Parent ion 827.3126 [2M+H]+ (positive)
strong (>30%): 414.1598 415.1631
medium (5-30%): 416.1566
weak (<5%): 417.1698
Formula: C20H23N5O3S
Instrument: Bruker timsTOF Pro 2
Collision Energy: 20 eV
Ccs: 285.7
